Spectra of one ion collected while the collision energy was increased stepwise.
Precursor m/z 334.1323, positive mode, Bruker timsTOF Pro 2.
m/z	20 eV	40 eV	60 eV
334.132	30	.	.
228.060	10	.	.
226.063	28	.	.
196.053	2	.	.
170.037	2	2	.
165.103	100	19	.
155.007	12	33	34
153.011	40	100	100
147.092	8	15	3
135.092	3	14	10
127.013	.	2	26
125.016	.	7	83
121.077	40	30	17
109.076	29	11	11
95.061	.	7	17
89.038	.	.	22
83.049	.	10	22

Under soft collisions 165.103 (C9H13N2O+) leads; under hard collisions 153.011 (C8H6ClO+) leads.
Question: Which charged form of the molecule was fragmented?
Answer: [M+H]+
Question: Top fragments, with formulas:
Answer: 226.063 C11H13ClNO2+; 165.103 C9H13N2O+; 153.011 C8H6ClO+; 147.092 C9H11N2+; 135.092 C8H11N2+; 125.016 C7H6Cl+; 121.077 C7H9N2+; 109.076 C6H9N2+
Question: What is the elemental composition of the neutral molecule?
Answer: C17H20ClN3O2
Question: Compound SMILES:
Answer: Cc1ccc(C(=O)NC2CCOC(c3ccnn3C)C2)c(Cl)c1
